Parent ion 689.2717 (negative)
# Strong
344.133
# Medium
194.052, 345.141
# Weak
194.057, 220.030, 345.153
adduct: [2M-H]-
formula: C17H17F2N5O
fragments: 344.133 C17H16F2N5O-, 194.052 C9H6F2N3-
smiles: Cc1nn(C)c(C)c1CC(=O)Nc1cc(-c2c(F)cccc2F)[nH]n1
name: N-[5-(2,6-difluorophenyl)-1H-pyrazol-3-yl]-2-(1,3,5-trimethyl-1H-pyrazol-4-yl)acetamide
instrument: Bruker timsTOF Pro 2
collision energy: 40 eV
